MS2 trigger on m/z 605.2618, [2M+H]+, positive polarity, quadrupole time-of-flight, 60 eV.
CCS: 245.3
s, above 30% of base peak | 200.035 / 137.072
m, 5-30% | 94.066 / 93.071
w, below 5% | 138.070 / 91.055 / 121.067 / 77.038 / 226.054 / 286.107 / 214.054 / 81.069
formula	C16H18N2O4
fragments	138.070 C8H10O2+; 137.072 C7H9N2O+; 94.066 C6H8N+; 93.071 C7H9+
smiles	NC(=O)c1cccc(NC(=O)C2(C(=O)O)CC3(CCC3)C2)c1
